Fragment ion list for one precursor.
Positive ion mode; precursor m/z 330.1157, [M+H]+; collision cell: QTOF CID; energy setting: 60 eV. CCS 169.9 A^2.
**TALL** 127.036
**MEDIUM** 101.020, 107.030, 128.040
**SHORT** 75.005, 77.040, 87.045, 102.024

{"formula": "C15H17F2NO5", "smiles": "O=C(O)CCN(Cc1ccc(F)c(F)c1)C(=O)C1COCCO1"}
